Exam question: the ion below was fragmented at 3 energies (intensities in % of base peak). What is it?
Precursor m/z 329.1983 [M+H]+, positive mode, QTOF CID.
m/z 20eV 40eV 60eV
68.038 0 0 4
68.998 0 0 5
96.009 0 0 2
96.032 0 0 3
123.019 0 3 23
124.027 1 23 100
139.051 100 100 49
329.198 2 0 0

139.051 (C6H7N2O2+) is most intense at low collision energy but is overtaken by 124.027 (C5H4N2O2+) at high collision energy.
fragments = 139.051 C6H7N2O2+, 124.027 C5H4N2O2+, 123.019 C5H3N2O2+
formula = C18H24N4O2
smiles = CCC1CN(c2ccccc2)CCN1C(=O)c1cnn(C)c1OC
